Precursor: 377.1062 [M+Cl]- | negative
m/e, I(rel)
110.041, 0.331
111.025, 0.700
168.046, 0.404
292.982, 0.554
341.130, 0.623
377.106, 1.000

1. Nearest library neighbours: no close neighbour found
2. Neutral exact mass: 342.1380
3. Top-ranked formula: C19H19FN2O3
4. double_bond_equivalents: 11
5. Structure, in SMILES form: O=C(COc1ccc(F)cc1)NC1CCC(=O)NC1c1ccccc1
6. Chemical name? rac-2-(4-fluorophenoxy)-N-[(2R,3S)-6-oxo-2-phenylpiperidin-3-yl]acetamide
7. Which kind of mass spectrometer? Orbitrap ID-X
8. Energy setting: NCE 15/20/60 merged
